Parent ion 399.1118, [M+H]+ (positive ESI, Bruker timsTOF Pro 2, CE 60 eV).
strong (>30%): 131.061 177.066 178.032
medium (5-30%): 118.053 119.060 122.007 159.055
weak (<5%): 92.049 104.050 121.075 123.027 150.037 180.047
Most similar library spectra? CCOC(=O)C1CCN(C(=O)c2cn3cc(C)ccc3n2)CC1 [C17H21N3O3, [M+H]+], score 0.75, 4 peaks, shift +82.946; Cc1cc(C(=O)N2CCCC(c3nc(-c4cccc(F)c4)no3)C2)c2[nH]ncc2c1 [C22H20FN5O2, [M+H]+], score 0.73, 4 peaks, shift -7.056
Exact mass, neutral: 398.1049
Formula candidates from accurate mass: C19H18N4O4S (-0.9 ppm), C10H20FN8O4PS (-1.2 ppm), C20H11FN8O (+1.4 ppm), C12H20F5N2O5P (+3.8 ppm), C15H25F2N2O2PS2 (-4.5 ppm); 196 CHNOPSFCl formulas within 10 ppm
Proposed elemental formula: C19H18N4O4S
Tentative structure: NC(=O)c1c(NC(=O)COC(=O)Cn2cnc3ccccc32)sc2c1CCC2
So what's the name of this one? ({3-carbamoyl-4H,5H,6H-cyclopenta[b]thiophen-2-yl}carbamoyl)methyl 2-(1H-1,3-benzodiazol-1-yl)acetate
